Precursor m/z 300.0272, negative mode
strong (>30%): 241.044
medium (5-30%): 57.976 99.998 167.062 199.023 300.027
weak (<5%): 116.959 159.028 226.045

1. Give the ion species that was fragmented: [M-H]-
2. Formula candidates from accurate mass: C14H11N3OS2 (+0.4 ppm), C11H12FN3O2S2 (-3.4 ppm), C8H14Cl2FN5S (+4.6 ppm); 27 CHNOPSFCl formulas within 5 ppm
3. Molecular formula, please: C14H11N3OS2
4. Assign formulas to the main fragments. 199.023 C12H7OS-; 99.998 C2H2N3S-; 57.976 CNS-
5. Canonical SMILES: O=C(CSc1ccc2ccccc2c1)Nc1nncs1
6. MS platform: Orbitrap ID-X
7. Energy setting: NCE 30%
